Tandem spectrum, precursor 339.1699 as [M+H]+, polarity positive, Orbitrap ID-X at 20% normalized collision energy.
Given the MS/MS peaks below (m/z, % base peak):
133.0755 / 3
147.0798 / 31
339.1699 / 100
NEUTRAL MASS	338.1630
FORMULA	C20H22N2O3
NAME	2-(2-methyl-1H-benzimidazol-1-yl)-1-[(3-methylphenoxy)methyl]ethyl acetate
SMILES	CC(=O)OC(COc1cccc(C)c1)Cn1c(C)nc2ccccc21
